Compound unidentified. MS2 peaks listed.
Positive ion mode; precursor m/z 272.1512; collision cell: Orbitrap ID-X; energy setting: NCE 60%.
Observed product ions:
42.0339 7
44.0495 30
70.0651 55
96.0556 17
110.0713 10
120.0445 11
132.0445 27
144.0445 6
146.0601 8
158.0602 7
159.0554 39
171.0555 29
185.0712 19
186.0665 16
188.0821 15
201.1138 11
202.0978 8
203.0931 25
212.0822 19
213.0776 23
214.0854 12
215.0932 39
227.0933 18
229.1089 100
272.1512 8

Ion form [M+H]+; neutral M computed as 272.1512 - 1.0073 = 271.1439.
We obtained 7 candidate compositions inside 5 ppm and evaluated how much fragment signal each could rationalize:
C6H19ClFN9 +1.2 ppm, 75%
C11H18FN5O2 -2.0 ppm, 24%
C14H17N5O +2.3 ppm, 100%
C10H22FNO6 +3.0 ppm, 40%
C14H25NS2 +4.0 ppm, 56%
Result: C14H17N5O explains the most MS/MS signal at +2.3 ppm, RDBE 9.
Consistent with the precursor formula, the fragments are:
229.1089 C12H13N4O+, loss of C2H5N
227.0933 C12H11N4O+, loss of C2H7N
215.0932 C11H11N4O+, loss of C3H7N
213.0776 C11H9N4O+, loss of C3H9N
212.0822 C12H10N3O+, loss of C2H8N2
203.0931 C10H11N4O+, loss of C4H7N
171.0555 C10H7N2O+, loss of C4H11N3
70.0651 C4H8N+, loss of C10H10N4O
44.0495 C2H6N+, loss of C12H12N4O
Assigned: SMARCA-BD ligand 1 for Protac / C14H17N5O / Nc1nnc(-c2ccccc2O)cc1N1CCNCC1
